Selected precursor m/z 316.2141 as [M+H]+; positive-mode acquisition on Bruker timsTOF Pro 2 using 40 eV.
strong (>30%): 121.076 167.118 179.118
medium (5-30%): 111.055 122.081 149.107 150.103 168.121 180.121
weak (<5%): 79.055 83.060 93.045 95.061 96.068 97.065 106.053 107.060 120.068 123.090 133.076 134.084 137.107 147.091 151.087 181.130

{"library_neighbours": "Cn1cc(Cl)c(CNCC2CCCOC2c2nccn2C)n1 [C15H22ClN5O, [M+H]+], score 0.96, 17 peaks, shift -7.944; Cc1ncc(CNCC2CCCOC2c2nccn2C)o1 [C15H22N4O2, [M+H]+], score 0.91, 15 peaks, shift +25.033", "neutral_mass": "315.2059", "formula": "C17H25N5O", "fragments": "179.118 C10H15N2O+, 167.118 C9H15N2O+, 121.076 C7H9N2+", "groups": "secondary amine; imidazole", "smiles": "Cc1nccnc1C(C)NCC1CCCOC1c1nccn1C", "name": "{[(2R,3S)-2-(1-methyl-1H-imidazol-2-yl)oxan-3-yl]methyl}[1-(3-methylpyrazin-2-yl)ethyl]amine"}
